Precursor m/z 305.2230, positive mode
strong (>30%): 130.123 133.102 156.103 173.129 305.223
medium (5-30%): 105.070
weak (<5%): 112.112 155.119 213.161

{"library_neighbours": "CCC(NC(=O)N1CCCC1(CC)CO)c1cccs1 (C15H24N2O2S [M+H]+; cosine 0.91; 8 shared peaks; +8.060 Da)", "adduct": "[M+H]+", "formula": "C18H28N2O2", "fragments": "173.129 C8H17N2O2+; 156.103 C8H14NO2+; 133.102 C10H13+; 130.123 C7H16NO+; 105.070 C8H9+", "smiles": "CCC(NC(=O)N1CCC(C)(CO)CC1)c1ccc(C)cc1", "instrument": "Bruker timsTOF Pro 2", "collision_energy": "20 eV", "ccs": "179.4"}
